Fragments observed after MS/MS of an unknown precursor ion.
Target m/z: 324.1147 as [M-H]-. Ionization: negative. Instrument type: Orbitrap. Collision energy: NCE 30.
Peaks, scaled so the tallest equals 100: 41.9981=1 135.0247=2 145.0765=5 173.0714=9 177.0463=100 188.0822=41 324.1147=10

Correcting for [M-H]-, the parent compound comes out at 324.1147 + 1.0073 = 325.1220 Da.
Neutral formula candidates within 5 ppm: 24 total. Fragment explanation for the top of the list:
C8H14F3N9O2 -0.9 ppm, 100%
C18H16FN3O2 -2.1 ppm, 100%
C11H13F2N9O +2.7 ppm, 100%
Candidates C18H16FN3O2 and C8H14F3N9O2 share identical fragment coverage; final call C18H16FN3O2 (-2.1 ppm, RDBE 12).
Sub-formulas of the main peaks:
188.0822 C10H10N3O-, loss of C8H5FO
173.0714 C10H9N2O-, loss of C8H6FNO
145.0765 C9H9N2-, loss of C9H6FNO2
These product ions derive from Cc1ccc(C)c(-c2nnc(NC(=O)Cc3ccc(F)cc3)o2)c1, molecular formula C18H16FN3O2.
